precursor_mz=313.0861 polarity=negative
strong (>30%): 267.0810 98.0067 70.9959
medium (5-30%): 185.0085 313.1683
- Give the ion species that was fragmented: [M+HCOO]-
- Possible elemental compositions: C12H16N2O3S (-1.0 ppm), C15H12F4 (+1.4 ppm), C10H10F2N6O (-1.9 ppm); 13 CHNOPSFCl formulas within 5 ppm
- What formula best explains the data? C12H16N2O3S
- Annotate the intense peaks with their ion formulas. 267.0810 C12H15N2O3S-; 98.0067 C4H4NS-
- Which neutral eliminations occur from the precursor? CH2O2 (formic acid from the adduct) to 267.0810
- Proposed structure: Cc1ncsc1C(=O)N1CCC(CC(=O)O)CC1
- Which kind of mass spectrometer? Orbitrap ID-X
- Which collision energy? merged NCE 20/45/60
